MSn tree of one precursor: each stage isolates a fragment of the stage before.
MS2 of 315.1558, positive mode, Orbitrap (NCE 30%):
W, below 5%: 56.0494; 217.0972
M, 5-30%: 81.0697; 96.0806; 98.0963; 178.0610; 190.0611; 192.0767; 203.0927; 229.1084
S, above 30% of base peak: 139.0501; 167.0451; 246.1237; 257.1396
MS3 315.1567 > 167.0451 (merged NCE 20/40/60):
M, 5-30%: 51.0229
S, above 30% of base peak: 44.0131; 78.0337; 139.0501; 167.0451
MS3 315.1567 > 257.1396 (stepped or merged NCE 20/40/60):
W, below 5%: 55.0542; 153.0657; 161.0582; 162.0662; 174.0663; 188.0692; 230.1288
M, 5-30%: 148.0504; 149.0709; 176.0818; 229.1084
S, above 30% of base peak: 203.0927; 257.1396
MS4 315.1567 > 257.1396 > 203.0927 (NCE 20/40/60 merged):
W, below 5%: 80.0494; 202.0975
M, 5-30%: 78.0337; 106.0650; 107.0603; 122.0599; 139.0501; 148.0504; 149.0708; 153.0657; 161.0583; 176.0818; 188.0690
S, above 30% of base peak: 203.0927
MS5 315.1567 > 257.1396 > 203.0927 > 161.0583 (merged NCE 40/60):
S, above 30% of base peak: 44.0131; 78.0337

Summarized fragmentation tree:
C15H19N6O2+ -(CH2N2O)-> C14H17N4O+ -(C4H6)-> C10H11N4O+ -(C2H4N)-> C8H7N3O+
- Ion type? [M+H]+
- Neutral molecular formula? C15H18N6O2
- Putative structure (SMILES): NC(=O)c1ccc(C(=O)N2CCCC(Cn3ccnn3)C2)nc1
